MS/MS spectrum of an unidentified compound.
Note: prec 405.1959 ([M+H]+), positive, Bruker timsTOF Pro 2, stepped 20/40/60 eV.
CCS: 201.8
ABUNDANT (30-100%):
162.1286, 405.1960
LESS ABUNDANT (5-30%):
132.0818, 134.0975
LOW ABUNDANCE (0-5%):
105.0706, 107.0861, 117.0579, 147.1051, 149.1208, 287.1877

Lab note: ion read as [M+H]+, so M = 405.1959 - 1.0073 = 404.1886 Da.
113 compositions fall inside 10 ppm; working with C20H28N4O3S (+1.0 ppm; RDBE 9).
How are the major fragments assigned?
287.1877 C16H23N4O+, loss of C4H6O2S
162.1286 C11H16N+, loss of C9H13N3O3S
147.1051 C10H13N+, loss of C10H16N3O3S
134.0975 C9H12N+, loss of C11H17N3O3S
132.0818 C9H10N+, loss of C11H19N3O3S
For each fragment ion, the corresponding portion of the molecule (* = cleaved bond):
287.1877 *n1nc(C)cc1NC(=O)CN(CC)c1ccc(C)cc1C
162.1286 *CN(CC)c1ccc(C)cc1C
147.1051 *N(CC)c1ccc(C)cc1C
It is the C20H28N4O3S compound drawn as c1(N(CC)CC(=O)Nc2cc(C)nn2C2CCS(=O)(=O)C2)ccc(C)cc1C.
